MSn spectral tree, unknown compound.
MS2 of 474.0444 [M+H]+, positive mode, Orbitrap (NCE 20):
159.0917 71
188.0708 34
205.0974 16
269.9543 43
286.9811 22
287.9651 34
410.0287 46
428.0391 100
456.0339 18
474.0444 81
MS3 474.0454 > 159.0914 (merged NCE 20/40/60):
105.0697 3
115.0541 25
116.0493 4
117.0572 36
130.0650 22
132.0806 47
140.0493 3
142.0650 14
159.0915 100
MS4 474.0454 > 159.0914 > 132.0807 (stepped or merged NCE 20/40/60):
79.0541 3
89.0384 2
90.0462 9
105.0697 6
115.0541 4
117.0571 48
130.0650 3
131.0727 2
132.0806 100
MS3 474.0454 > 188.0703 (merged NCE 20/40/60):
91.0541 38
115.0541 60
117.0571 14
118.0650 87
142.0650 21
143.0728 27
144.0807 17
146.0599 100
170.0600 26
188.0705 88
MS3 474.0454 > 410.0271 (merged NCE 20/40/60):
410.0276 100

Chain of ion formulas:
C22H18Cl2N3O3S+ -(C12H7Cl2NO3S)-> C10H11N2+ -(CHN)-> C9H10N+
C22H18Cl2N3O3S+ -(C11H8Cl2N2OS)-> C11H10NO2+
C22H18Cl2N3O3S+ -(CH4O3)-> C21H14Cl2N3S+
Molecular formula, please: C22H17Cl2N3O3S. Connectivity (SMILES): O=C(Cc1csc(-c2c(Cl)cccc2Cl)n1)NC(Cc1c[nH]c2ccccc12)C(=O)O.
